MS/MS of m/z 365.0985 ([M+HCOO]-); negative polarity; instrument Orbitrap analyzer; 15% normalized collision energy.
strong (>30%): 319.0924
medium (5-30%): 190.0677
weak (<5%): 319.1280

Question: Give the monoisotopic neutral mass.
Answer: 320.1006
Question: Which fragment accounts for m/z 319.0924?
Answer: C13H17F2N2O3S-
Question: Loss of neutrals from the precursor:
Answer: CH2O2 (formic acid from the adduct) to 319.0924
Question: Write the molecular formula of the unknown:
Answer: C13H18F2N2O3S
Question: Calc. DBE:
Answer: 5
Question: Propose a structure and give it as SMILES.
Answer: COCc1ncc(C(=O)NCC2(O)CCC(F)(F)CC2)s1
